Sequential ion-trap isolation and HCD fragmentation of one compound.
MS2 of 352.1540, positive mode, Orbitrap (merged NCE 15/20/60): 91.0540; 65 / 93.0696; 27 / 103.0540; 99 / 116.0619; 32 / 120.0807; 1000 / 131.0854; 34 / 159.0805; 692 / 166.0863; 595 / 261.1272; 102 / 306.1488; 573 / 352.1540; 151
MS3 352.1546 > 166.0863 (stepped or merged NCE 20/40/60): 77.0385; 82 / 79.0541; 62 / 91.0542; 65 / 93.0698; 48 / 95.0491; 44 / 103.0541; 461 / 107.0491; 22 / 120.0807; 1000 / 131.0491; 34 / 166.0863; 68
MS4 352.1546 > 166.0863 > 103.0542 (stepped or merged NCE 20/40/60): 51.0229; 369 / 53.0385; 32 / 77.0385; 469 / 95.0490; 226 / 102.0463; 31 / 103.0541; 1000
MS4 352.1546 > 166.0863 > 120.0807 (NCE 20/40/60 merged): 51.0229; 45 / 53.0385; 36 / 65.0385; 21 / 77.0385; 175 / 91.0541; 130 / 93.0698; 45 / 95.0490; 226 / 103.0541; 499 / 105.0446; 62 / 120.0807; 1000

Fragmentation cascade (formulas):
C21H22NO4+ -(C12H10O2)-> C9H12NO2+ -(CH5NO2)-> C8H7+
C21H22NO4+ -(C12H10O2)-> C9H12NO2+ -(CH2O2)-> C8H10N+
- Precursor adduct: [M+H]+
- Which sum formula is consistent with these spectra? C21H21NO4
- Can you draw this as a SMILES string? Cc1cc2occ(CC(=O)NC(Cc3ccccc3)C(=O)O)c2cc1C
